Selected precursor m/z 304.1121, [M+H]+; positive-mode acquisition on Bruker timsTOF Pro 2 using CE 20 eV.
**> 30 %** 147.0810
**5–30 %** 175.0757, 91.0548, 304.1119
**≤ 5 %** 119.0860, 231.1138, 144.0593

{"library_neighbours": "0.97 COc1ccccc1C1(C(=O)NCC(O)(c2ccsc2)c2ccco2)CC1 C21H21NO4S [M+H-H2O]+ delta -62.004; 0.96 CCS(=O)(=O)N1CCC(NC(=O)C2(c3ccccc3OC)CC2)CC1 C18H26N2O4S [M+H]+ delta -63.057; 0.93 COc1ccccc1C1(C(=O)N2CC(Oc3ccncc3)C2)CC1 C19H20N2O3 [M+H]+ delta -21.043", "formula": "C15H17N3O2S", "smiles": "COc1ccccc1C1(C(=O)N(C)c2nnc(C)s2)CC1"}
